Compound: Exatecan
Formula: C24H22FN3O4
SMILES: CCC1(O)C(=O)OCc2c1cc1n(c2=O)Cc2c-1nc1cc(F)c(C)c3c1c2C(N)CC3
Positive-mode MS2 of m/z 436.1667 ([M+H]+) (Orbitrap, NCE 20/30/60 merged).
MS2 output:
419.1407 (999), 436.1678 (650), 318.1166 (210), 303.0930 (194), 375.1507 (171), 316.1009 (160), 317.1088 (155), 344.0958 (138), 360.1270 (117), 390.1013 (106), 331.0878 (100), 290.1217 (98), 345.1031 (69), 289.1140 (60), 346.1120 (51), 275.0988 (48), 288.1064 (46), 223.0669 (36), 347.1555 (30), 319.1246 (27)
